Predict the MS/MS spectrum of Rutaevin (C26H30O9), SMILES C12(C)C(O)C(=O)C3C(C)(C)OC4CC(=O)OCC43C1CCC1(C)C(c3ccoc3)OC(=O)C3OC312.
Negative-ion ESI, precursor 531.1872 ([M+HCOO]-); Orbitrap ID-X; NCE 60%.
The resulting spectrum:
**Major, >30%** 123.0444
**Moderate, 5-30%** 59.0132, 65.0391, 72.9925, 83.0496, 95.0496, 105.0340, 109.0652, 111.0445, 121.0652, 137.0600, 161.0600, 163.0755, 166.0262, 213.1276, 223.1118, 231.1380, 259.1328, 307.1331
**Minor, <5%** 203.1430
